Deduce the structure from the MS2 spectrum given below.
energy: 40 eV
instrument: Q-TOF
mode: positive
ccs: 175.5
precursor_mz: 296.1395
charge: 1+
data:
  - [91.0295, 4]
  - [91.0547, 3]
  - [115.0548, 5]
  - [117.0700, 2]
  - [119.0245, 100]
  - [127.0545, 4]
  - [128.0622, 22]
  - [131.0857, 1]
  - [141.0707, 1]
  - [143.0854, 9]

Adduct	[M+H]+
Neutral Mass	295.1321
Precursor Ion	C17H18N3O2+
Diagnostic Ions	91.0547 = benzyl/tropylium
Formula	C17H17N3O2
Rdbe	11
Groups	amide, nitrile, benzene ring
Smiles	c1ccccc1C1OCCC1CNC(=O)c1c[nH]c(C#N)c1
